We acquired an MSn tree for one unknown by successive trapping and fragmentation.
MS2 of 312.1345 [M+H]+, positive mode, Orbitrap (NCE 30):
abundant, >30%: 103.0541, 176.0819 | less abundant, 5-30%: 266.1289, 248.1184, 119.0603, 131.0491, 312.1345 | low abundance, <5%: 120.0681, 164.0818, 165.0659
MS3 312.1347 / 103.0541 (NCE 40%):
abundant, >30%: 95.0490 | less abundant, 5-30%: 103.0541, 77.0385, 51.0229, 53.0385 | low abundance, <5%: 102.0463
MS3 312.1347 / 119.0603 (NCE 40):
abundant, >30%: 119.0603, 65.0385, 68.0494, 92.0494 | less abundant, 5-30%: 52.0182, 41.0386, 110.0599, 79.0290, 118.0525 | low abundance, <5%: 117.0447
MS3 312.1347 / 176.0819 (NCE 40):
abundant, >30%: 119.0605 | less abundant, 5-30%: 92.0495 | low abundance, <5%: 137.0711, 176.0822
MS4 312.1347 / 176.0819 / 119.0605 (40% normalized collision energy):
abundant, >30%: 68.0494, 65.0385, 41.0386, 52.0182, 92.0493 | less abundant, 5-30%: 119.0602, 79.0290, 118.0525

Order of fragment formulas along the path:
C17H18N3O3+, minus C9H11N3O3 gives C8H7+
C17H18N3O3+, minus C10H11NO3 gives C7H7N2+
C17H18N3O3+, minus C8H8O2 gives C9H10N3O+, minus C2H3NO gives C7H7N2+
Q: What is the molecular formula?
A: C17H17N3O3
Q: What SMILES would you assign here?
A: O=C(NCC(C(=O)O)c1ccccc1)c1ccnc(C2CC2)n1
